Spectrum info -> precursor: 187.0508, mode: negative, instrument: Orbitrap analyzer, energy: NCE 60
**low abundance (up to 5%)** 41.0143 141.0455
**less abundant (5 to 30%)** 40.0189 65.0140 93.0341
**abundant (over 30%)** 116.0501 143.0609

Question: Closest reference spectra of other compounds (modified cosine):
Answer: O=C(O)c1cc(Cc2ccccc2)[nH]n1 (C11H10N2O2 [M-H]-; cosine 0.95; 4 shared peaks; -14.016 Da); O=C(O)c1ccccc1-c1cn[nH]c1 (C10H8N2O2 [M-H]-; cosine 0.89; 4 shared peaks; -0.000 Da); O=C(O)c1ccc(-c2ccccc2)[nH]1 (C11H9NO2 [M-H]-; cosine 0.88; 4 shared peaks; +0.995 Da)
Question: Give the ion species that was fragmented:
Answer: [M-H]-
Question: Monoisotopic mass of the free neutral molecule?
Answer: 188.0586
Question: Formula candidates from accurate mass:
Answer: C7H12ClF3 (+0.6 ppm), C5H9ClN6 (+1.9 ppm), C10H8N2O2 (-2.7 ppm), C5H8F4N2O (+4.3 ppm)
Question: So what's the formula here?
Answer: C10H8N2O2
Question: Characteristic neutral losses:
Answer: CO2 (carbon dioxide) to 143.0609
Question: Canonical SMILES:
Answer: OC(=O)c1ccc(-c2cnc[nH]2)cc1
Question: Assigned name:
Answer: 4-(1H-Imidazol-4-yl)benzoic Acid
